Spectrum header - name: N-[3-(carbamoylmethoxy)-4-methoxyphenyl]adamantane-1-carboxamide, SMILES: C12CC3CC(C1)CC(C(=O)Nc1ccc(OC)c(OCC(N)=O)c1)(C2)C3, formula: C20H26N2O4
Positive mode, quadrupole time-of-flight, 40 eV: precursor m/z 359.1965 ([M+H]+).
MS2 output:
359.1965	4
314.1754	9
302.1754	23
299.1516	5
135.1175	100
Ion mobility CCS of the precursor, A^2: 189.2
